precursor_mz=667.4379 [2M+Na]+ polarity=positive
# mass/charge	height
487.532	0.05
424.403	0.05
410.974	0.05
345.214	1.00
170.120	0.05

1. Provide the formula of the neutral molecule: C18H30N2O3
2. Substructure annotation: carboxylic acid; amide; tertiary amine; pyrrolidine
3. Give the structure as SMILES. C12CCCCC1N(CC(=O)NC1CCCCCC1)C(C(=O)O)C2
4. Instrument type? Bruker timsTOF Pro 2
5. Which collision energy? 40 eV
6. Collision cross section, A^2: 265.3
